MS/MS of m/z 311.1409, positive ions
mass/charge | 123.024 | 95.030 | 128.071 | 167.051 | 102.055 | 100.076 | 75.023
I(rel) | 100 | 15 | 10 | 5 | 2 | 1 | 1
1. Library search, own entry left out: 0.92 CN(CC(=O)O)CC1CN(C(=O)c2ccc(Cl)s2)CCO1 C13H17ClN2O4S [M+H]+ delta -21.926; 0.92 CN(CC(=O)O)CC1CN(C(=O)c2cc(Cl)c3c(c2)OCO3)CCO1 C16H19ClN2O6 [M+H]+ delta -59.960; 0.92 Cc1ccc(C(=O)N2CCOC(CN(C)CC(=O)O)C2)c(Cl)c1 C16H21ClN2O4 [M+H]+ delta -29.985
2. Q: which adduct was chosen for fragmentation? [M+H]+
3. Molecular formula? C15H19FN2O4
4. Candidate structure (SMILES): C(C1CN(C(=O)c2ccc(F)cc2)CCO1)N(C)CC(=O)O
5. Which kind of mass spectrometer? Bruker timsTOF Pro 2
6. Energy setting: 40 eV
7. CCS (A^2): 167.5
